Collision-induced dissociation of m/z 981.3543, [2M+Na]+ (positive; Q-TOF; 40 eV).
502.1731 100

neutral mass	479.1832
formula	C24H25F4N3O3
rdbe	12
